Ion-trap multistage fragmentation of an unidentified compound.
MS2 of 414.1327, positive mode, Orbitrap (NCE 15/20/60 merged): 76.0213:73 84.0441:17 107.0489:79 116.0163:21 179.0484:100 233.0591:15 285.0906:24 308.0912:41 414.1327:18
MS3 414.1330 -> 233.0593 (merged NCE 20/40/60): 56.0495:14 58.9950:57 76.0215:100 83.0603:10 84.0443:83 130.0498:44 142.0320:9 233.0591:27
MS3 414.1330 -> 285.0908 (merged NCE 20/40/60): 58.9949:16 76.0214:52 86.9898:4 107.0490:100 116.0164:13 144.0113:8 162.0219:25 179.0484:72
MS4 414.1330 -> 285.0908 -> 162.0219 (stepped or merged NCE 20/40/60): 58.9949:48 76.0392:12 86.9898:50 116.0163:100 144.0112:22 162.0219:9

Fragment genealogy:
C17H24N3O7S+ -(C9H11NO3)-> C8H13N2O4S+
C17H24N3O7S+ -(C5H7NO3)-> C12H17N2O4S+ -(C7H9NO)-> C5H8NO3S+
{"adduct": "[M+H]+", "formula": "C17H23N3O7S", "class": "Organic acids and derivatives > Carboxylic acids and derivatives", "smiles": "NC(CCC(=O)NC(CSCc1ccc(O)cc1)C(=O)NCC(=O)O)C(=O)O", "name": "S-(4-Hydroxybenzyl)glutathione", "reported_from": "Gastrodia elata"}
